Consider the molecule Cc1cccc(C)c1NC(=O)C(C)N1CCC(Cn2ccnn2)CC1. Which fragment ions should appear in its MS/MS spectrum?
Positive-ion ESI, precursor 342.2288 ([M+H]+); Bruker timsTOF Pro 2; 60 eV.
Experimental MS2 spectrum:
strong:
96.0811 [C6H10N+] 98.0969 [C6H12N+] 110.0968 [C7H12N+] 124.1125 [C8H14N+] 133.0885 [C9H11N+] 148.1126 [C10H14N+]
medium:
79.0544 [C6H7+] 82.0652 [C5H8N+] 91.0544 [C7H7+] 94.0657 [C6H8N+] 95.0730 [C6H9N+] 105.0704 [C8H9+] 120.0814 [C8H10N+] 126.1281 [C8H16N+] 132.0816 [C9H10N+] 134.0966 [C9H12N+]
Collision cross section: 185.4
